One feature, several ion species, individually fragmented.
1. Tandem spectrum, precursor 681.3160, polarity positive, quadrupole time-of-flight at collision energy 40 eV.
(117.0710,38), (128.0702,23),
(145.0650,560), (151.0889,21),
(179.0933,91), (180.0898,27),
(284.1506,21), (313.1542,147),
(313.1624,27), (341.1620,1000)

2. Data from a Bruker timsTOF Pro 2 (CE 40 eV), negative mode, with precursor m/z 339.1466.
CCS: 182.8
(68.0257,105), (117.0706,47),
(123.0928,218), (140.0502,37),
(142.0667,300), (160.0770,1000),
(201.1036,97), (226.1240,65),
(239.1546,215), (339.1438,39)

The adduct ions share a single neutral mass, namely 340.1544 from 681.3160 as [2M+H]+; 340.1539 from 339.1466 as [M-H]-.
{"formula": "C18H20N4O3", "fragments": "from the [M-H]- precursor, 226.1240 C15H16NO-; 160.0770 C10H10NO-; 142.0667 C10H8N-; 117.0706 C9H9-; 68.0257 C2H2N3-", "smiles": "O=C(NC1CC(C(=O)O)CC1n1ccnn1)c1cccc2c1CCC2", "name": "(3R,4S)-3-(2,3-dihydro-1H-indene-4-amido)-4-(1H-1,2,3-triazol-1-yl)cyclopentane-1-carboxylic acid"}
